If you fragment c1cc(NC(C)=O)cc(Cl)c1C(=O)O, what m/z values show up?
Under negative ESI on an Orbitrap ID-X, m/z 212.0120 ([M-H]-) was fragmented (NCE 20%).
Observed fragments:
168.0219:1.00(C8H7ClNO-) 212.0118:0.89(C9H7ClNO3-) 126.0115:0.13(C6H5ClN-) 132.0454:0.07(C8H6NO-)
